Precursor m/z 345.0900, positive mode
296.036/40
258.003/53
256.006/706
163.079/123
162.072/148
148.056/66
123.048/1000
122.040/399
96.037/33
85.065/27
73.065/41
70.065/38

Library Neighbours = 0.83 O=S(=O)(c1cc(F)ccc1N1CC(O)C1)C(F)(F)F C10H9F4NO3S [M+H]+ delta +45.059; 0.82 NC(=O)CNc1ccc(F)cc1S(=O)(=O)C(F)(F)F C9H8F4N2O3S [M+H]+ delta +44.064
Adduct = [M+H]+
Neutral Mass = 344.0818
Candidate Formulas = C12H16F4N2O3S (+2.8 ppm), C13H12N8O2S (+6.8 ppm), C14H17ClF4O3 (+7.2 ppm); 106 CHNOPSFCl formulas within 10 ppm
Formula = C12H16F4N2O3S
Fragments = 296.036 C11H10F4NO2S+; 256.006 C8H6F4NO2S+; 162.072 C10H9FN+; 148.056 C9H7FN+; 122.040 C7H5FN+; 96.037 C6H5F+; 73.065 C4H9O+; 70.065 C4H8N+
Smiles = COCC(C)(N)CNc1ccc(F)cc1S(=O)(=O)C(F)(F)F
Instrument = Bruker timsTOF Pro 2
Collision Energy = 40 eV
Ccs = 166.8
